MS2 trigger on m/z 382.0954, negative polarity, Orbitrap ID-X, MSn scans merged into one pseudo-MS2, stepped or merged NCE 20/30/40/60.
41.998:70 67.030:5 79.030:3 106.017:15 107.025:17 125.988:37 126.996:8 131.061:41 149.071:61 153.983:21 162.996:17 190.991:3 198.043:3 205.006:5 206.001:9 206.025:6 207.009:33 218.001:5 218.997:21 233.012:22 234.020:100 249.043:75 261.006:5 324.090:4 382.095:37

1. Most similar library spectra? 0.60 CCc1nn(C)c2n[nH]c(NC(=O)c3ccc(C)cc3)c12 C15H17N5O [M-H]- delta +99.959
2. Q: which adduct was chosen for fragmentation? [M-H]-
3. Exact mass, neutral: 383.1037
4. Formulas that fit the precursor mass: C14H19F2NO9 (-0.3 ppm), C10H15F6N5O4 (-0.4 ppm), C18H22FNO3S2 (+0.4 ppm), C17H22Cl2F3NO (-1.0 ppm), C20H18ClN3O3 (-2.6 ppm); 70 CHNOPSFCl formulas within 5 ppm
5. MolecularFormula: C20H18ClN3O3
6. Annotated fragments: 249.043 C12H10ClN2O2-; 233.012 C11H6ClN2O2-; 162.996 C9H4ClO-; 149.071 C8H9N2O-; 131.061 C8H7N2-; 125.988 C6H3ClO-; 107.025 C5H3N2O-; 41.998 CNO-
7. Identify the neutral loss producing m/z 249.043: C8H7NO
8. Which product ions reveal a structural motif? 41.998 = cyanate
9. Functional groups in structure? amide, methoxy, aniline nitrogen, benzene ring, furan, aryl chloride
10. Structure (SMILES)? COc1ccc(-c2ccc(C=NNC(=O)CNc3ccccc3)o2)cc1Cl
